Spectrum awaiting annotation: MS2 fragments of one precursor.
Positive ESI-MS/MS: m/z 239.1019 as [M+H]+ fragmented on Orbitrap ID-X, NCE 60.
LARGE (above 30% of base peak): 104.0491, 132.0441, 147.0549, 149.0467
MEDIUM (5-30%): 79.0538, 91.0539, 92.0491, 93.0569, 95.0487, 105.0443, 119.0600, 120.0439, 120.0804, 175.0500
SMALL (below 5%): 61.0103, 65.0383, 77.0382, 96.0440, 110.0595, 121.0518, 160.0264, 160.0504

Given [M+H]+, one obtains M = 239.1019 - 1.0073 = 238.0946 Da.
Accurate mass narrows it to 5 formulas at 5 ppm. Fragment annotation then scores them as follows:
C6H15ClN6O2 +0.5 ppm, 54%
C9H16F2N2OS -2.2 ppm, 11%
C12H15FN2S +2.6 ppm, 31%
C11H14N2O4 -3.1 ppm, 94%
Annotation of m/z 104.0491 as C7H6N+ requires C11H14N2O4; C6H15ClN6O2 cannot supply it.
Selected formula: C11H14N2O4 (error -3.1 ppm, RDBE 6).
Annotated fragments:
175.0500 C9H7N2O2+, loss of C2H8O2
149.0467 C8H7NO2+, loss of C3H8NO2
147.0549 C8H7N2O+, loss of C3H8O3
132.0441 C8H6NO+, loss of C3H9NO3
120.0804 C8H10N+, loss of C3H5NO4
120.0439 C7H6NO+, loss of C4H9NO3
119.0600 C7H7N2+, loss of C4H8O4
104.0491 C7H6N+, loss of C4H9NO4
91.0539 C7H7+, loss of C4H8N2O4
Matched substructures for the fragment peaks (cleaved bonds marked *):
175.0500 *C(=O)Nc1ccc(C)c(NC(*)=O)c1
119.0600 *Nc1ccc(C)c(N*)c1
91.0539 *c1ccc(C)c(*)c1
Result: Obtucarbamate A | C11H14N2O4 | COC(=O)Nc1ccc(C)c(NC(=O)OC)c1
